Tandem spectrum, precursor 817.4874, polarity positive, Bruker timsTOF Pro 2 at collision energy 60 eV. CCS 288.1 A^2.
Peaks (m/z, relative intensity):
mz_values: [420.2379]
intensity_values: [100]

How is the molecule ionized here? [2M+Na]+. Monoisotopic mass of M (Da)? 397.2478. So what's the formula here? C22H31N5O2. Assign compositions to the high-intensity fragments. 420.2379 C22H31N5NaO2+.
